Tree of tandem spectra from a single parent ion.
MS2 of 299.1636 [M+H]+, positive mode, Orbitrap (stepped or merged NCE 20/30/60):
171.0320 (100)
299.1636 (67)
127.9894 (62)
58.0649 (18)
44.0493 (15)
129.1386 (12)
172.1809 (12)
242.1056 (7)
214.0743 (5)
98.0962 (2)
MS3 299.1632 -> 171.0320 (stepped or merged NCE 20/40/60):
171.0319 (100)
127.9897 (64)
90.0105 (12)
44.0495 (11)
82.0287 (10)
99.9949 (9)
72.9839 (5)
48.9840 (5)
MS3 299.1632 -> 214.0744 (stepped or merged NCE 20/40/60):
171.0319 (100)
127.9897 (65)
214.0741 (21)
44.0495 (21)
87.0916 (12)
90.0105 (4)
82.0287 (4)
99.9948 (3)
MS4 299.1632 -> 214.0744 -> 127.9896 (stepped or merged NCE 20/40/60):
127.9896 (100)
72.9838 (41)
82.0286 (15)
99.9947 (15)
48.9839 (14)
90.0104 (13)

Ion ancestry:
C14H24ClN4O+ -(C7H16N2)-> C7H8ClN2O+
C14H24ClN4O+ -(C5H11N)-> C9H13ClN3O+ -(C4H10N2)-> C5H3ClNO+
Question: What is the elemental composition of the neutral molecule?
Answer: C14H23ClN4O
Question: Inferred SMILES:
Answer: CN1CCN(CCNC(=O)c2cc(Cl)c[nH]2)CC1(C)C
